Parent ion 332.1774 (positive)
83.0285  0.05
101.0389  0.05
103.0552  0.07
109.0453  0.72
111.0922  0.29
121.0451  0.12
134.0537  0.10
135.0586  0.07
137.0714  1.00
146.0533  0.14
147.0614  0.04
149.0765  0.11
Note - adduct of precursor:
[M+H]+
Which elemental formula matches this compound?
C18H22FN3O2
Formula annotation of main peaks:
149.0765 C10H10F+, 146.0533 C10H7F+, 137.0714 C7H9N2O+, 134.0537 C9H7F+, 121.0451 C8H6F+, 111.0922 C6H11N2+, 109.0453 C7H6F+, 101.0389 C8H5+
Motif-indicating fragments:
109.0453 = fluorobenzyl
Report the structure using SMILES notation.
Cc1nn(C)c(C)c1C(=O)NC1(c2cccc(F)c2)CCOCC1
Instrument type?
Bruker timsTOF Pro 2
Collision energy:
60 eV
CCS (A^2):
175.7
